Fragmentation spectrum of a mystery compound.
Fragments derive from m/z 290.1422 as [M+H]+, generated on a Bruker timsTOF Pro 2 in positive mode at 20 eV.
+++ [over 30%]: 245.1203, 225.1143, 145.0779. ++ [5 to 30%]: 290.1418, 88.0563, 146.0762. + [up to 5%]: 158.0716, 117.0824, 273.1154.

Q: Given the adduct [M+H]+, what is the neutral mass? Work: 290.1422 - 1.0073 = 289.1349 Da.
20 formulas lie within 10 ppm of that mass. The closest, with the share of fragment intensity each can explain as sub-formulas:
C11H17F2N5O2 -0.4 ppm, 98%
C12H21FN3O2P -2.1 ppm, 96%
C13H21ClFN3O -2.7 ppm, 96%
C14H16FN5O +3.6 ppm, 98%
Tie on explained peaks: C14H16FN5O vs C11H17F2N5O2. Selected C14H16FN5O at +3.6 ppm, RDBE 9.
Subformula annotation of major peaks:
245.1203 C13H14FN4+, loss of formamide (or NH3 + CO) (CH3NO)
158.0716 C9H8N3+, loss of C5H9FN2O
145.0779 C6H10FN2O+, loss of C8H7N3
88.0563 C4H7FN+, loss of C10H10N4O
Substructures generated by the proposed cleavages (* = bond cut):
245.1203 *C1CC(F)CN1Cc1nncn1-c1ccccc1
158.0716 *Cc1nncn1-c1ccccc1
145.0779 *CN1CC(F)CC1C(N)=O
88.0563 *C1CC(F)CN1*
It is (2S,4R)-4-fluoro-1-[(4-phenyl-4H-1,2,4-triazol-3-yl)methyl]pyrrolidine-2-carboxamide, C14H16FN5O; SMILES string NC(=O)C1CC(F)CN1Cc1nncn1-c1ccccc1.
